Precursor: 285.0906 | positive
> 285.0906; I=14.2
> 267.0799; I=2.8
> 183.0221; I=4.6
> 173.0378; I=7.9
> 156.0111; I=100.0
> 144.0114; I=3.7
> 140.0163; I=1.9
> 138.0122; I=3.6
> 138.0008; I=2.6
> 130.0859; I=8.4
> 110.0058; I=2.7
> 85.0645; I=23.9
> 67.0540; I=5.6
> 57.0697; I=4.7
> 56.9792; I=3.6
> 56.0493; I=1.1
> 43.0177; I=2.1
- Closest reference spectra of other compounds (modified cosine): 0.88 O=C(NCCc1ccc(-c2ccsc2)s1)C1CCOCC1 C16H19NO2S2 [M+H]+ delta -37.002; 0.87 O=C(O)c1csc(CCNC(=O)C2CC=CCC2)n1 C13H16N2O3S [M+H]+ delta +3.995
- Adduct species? [M+H]+
- Candidate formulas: C12H16N2O4S (+0.9 ppm), C11H18ClFO5 (+2.3 ppm), C10H18FO6P (+2.9 ppm), C13H9FN6O (+4.0 ppm), C10H21O5PS (-5.0 ppm); 22 CHNOPSFCl formulas within 5 ppm
- What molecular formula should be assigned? C12H16N2O4S
- Which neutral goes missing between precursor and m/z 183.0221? C5H10O2
- Molecular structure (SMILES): O=C(O)c1csc(CCNC(=O)C2CCCCO2)n1
- MS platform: Orbitrap ID-X
- Which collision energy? merged NCE 20/30/60
